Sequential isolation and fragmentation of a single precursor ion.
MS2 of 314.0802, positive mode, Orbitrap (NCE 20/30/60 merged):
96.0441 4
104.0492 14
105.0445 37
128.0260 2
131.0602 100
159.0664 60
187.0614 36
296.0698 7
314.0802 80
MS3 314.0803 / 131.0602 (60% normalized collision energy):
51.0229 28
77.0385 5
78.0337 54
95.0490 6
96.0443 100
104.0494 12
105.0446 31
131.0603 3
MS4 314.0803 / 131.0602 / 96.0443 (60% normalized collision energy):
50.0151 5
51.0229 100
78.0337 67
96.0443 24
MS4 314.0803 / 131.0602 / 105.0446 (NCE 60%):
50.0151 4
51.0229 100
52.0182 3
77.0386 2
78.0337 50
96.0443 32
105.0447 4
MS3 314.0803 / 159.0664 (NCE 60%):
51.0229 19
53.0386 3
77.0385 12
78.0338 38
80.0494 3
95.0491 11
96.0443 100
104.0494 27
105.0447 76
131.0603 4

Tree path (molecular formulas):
C15H13ClN5O+, minus C7H6ClNO gives C8H7N4+
adduct: [M+H]+
formula: C15H12ClN5O
smiles: c1(NC(=O)Cc2nc(-c3ccccn3)n[nH]2)ccc(Cl)cc1
